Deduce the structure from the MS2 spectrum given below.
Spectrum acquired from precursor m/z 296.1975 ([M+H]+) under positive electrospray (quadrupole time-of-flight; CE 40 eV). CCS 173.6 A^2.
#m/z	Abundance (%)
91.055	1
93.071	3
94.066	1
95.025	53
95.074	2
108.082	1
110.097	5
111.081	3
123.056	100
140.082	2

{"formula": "C15H25N3O3", "groups": "amide; alcohol; pyrazole", "smiles": "CCOC1CC(O)(CNC(=O)c2cnn(CC)c2)C1(C)C"}
